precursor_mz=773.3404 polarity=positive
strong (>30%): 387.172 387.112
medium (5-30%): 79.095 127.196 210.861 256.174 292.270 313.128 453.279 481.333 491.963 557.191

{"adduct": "[2M+H]+", "formula": "C21H26N2O3S", "name": "N-(1,1-dioxo-1lambda6-thiolan-3-yl)-3-methyl-3-phenyl-N-[(pyridin-3-yl)methyl]butanamide", "smiles": "CC(C)(CC(=O)N(Cc1cccnc1)C1CCS(=O)(=O)C1)c1ccccc1", "instrument": "Bruker timsTOF Pro 2", "collision_energy": "20 eV", "ccs": "261.9"}
